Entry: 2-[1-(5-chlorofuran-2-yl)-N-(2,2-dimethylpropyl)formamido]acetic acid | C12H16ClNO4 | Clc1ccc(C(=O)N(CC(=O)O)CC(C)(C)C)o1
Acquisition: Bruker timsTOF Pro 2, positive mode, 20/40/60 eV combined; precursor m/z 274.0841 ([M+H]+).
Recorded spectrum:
72.9843 14
100.1125 13
100.9796 3
128.9740 100
158.0004 13
185.9957 5
204.0060 9
228.0786 9
256.0751 2
274.0844 4
